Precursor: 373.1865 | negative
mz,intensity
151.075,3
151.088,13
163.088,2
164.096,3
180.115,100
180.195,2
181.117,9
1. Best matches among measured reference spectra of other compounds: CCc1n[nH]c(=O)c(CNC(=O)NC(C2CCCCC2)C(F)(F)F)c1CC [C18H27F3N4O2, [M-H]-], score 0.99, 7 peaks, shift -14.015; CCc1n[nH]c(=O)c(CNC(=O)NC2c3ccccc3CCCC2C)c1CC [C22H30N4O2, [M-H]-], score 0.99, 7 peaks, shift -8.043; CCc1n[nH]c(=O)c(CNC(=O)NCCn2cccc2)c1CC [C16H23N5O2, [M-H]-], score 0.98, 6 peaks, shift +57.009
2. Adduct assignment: [M-H]-
3. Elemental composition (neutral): C17H25F3N4O2
4. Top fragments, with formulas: 180.115 C9H14N3O-
5. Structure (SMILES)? c1(CC)n[nH]c(=O)c(CNC(=O)NC2CCC(C(F)(F)F)CC2)c1CC
6. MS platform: Bruker timsTOF Pro 2
7. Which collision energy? 40 eV
8. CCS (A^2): 188.2
